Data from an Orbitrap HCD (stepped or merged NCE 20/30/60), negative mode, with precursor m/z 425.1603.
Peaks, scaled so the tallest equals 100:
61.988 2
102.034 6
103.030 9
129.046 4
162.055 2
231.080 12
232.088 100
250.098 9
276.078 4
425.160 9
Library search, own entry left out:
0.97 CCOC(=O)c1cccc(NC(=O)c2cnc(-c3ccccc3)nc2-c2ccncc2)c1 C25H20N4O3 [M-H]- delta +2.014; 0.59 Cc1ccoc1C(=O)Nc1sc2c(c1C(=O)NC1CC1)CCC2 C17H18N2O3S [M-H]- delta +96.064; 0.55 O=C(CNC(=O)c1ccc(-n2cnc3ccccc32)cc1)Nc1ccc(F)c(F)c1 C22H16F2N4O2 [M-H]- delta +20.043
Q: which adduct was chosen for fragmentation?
[M-H]-
Which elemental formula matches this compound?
C25H22N4O3
Identify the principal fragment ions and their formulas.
232.088 C15H10N3-, 102.034 C7H4N-
Which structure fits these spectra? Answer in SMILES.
COc1cc(CNC(=O)c2cnc(-c3ccccc3)nc2-c2ccncc2)cc(OC)c1
